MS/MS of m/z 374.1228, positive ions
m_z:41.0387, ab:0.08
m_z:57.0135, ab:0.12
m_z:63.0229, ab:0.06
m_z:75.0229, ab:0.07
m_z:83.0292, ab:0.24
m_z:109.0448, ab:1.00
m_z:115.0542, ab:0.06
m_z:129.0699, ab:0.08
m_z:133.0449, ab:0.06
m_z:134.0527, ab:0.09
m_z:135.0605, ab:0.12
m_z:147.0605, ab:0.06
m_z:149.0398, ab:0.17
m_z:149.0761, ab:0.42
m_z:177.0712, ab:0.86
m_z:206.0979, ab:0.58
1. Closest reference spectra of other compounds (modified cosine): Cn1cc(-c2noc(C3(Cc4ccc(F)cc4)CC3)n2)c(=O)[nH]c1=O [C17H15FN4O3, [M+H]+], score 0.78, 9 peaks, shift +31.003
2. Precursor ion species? [M+H]+
3. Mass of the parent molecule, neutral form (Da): 373.1148
4. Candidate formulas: C11H20F5NO7 (-1.3 ppm), C20H20FNO3S (+2.0 ppm), C13H28NO5PS2 (+2.3 ppm); 57 CHNOPSFCl formulas within 5 ppm
5. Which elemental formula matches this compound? C20H20FNO3S
6. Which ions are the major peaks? 206.0979 C12H13FNO+; 177.0712 C11H10FO+; 149.0761 C10H10F+; 149.0398 C9H6FO+; 135.0605 C9H8F+; 134.0527 C9H7F+; 129.0699 C10H9+; 109.0448 C7H6F+
7. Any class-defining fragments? 109.0448 = fluorobenzyl
8. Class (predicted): Thienopyridines
9. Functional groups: ester, ketone, tertiary amine, benzene ring, thiophene, aryl fluoride
10. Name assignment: Prasugrel
11. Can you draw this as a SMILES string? CC(=O)Oc1cc2c(s1)CCN(C(C(=O)C1CC1)c1ccccc1F)C2
12. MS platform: Orbitrap ID-X, MSn scans merged into one pseudo-MS2
13. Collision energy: stepped or merged NCE 20/30/40/60
